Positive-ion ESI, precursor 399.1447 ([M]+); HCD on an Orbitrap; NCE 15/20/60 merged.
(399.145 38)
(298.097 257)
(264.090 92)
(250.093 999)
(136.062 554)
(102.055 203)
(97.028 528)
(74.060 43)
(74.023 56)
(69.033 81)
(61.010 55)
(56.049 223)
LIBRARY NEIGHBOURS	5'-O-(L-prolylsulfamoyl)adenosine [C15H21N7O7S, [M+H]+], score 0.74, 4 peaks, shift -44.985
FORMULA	C15H23N6O5S+
PRECURSOR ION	C15H23N6O5S+
CLASS	5-deoxy-5-thionucleosides
NP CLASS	Carbohydrates > Nucleosides
NAME	S-adenosyl-L-methionine
SMILES	C(=O)(O)C(N)CC[S+](C)CC1OC(n2cnc3c(N)ncnc32)C(O)C1O
